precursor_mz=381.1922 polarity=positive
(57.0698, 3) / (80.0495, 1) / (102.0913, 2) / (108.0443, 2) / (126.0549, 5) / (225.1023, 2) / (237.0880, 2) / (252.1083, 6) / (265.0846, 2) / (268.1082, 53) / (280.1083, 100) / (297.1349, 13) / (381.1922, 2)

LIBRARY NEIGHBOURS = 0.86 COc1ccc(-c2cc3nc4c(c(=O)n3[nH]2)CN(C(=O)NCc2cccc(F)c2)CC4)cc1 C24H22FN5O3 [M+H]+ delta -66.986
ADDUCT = [M+H]+
FORMULA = C21H24N4O3
SMILES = COc1ccc(-c2cc3nc4c(c(=O)n3[nH]2)CN(C(=O)CC(C)C)CC4)cc1
NAME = 2-(4-methoxyphenyl)-7-(3-methylbutanoyl)-5,6,7,8-tetrahydropyrazolo[1,5-a]pyrido[4,3-d]pyrimidin-9(1H)-one
INSTRUMENT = Orbitrap ID-X
COLLISION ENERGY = 45% (normalized)
